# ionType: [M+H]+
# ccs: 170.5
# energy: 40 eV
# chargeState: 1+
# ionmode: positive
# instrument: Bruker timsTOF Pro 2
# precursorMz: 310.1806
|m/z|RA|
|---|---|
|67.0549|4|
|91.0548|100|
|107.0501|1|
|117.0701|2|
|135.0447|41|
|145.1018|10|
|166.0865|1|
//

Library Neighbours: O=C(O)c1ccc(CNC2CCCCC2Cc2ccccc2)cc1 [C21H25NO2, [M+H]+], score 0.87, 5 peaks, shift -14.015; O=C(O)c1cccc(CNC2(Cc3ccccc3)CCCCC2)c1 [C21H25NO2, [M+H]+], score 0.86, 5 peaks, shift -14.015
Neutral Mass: 309.1729
Formula: C20H23NO2
Fragments: 145.1018 C11H13+, 135.0447 C8H7O2+, 91.0548 C7H7+, 67.0549 C5H7+
Smiles: C(=O)(O)c1cccc(CN(C)C2CCCC2c2ccccc2)c1
